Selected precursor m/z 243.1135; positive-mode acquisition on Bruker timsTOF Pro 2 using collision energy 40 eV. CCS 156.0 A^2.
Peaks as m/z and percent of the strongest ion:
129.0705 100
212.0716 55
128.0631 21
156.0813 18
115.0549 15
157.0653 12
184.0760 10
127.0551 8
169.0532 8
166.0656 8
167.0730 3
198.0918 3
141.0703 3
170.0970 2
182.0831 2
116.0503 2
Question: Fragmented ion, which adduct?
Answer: [M+H]+
Question: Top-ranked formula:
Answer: C14H14N2O2
Question: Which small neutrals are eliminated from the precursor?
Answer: CH5N (methylamine) to 212.0716
Question: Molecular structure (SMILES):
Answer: c1(=O)[nH]c(C)c(-c2ccccc2)cc1C(=O)NC
